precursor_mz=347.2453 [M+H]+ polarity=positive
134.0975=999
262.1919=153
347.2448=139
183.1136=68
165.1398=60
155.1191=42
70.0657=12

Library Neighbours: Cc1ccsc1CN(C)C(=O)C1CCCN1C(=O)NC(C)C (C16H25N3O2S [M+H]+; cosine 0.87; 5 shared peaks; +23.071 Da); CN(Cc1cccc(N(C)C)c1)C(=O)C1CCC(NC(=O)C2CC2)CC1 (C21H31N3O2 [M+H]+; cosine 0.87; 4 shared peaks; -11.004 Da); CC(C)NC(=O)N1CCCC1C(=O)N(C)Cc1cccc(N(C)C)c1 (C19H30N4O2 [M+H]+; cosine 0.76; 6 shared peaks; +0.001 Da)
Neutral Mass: 346.2369
Candidate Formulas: C16H31FN4O3 (0.0 ppm), C19H30N4O2 (+3.3 ppm), C14H28F2N8 (-7.2 ppm), C16H31F5N2 (-7.8 ppm); 15 CHNOPSFCl formulas within 10 ppm
Formula: C19H30N4O2
Fragments: 262.1919 C15H24N3O+, 183.1136 C9H15N2O2+, 165.1398 C10H17N2+, 155.1191 C8H15N2O+, 134.0975 C9H12N+
Rdbe: 7
Name: (2S)-N2-{[2-(dimethylamino)phenyl]methyl}-N2-methyl-N1-(propan-2-yl)pyrrolidine-1,2-dicarboxamide
Smiles: CC(C)NC(=O)N1CCCC1C(=O)N(C)Cc1ccccc1N(C)C
Instrument: Bruker timsTOF Pro 2
Collision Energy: 20 eV
Ccs: 182.8
